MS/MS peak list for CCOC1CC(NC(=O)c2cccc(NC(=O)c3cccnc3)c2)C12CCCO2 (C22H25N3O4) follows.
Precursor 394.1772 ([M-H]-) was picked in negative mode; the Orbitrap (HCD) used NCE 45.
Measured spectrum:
266.0932 100
187.0508 56
394.1774 20
172.0275 12
322.1193 10
92.0500 10
315.1351 9
243.0780 9
